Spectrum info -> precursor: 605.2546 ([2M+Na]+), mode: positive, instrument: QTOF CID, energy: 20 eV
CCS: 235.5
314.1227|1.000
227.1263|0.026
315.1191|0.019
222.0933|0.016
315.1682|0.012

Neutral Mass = 291.1331
Formula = C13H17N5O3
Fragments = 314.1227 C13H17N5NaO3+
Smiles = Cc1nn(C)c(C)c1C(=O)N1CCOCC1c1ncon1
